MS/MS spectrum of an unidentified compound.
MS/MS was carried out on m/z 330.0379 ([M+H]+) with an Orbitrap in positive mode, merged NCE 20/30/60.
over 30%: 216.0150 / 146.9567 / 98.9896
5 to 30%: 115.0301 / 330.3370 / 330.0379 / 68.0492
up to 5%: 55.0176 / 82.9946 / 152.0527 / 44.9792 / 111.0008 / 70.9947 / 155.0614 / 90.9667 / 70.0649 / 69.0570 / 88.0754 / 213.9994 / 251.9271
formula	C12H12FN3O3S2
smiles	O=S(=O)(c1cccs1)N1CCC(Oc2ncc(F)cn2)C1
